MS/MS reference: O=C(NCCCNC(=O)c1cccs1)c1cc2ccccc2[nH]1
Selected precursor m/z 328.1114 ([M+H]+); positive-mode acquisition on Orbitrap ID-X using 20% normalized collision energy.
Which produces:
moderate [5-30%]: 118.0651 / 167.0640 / 200.1185 / 201.1024 / 328.1117
major [above 30% of base peak]: 110.9900 / 144.0445 / 168.0480 / 185.0745 / 211.0538
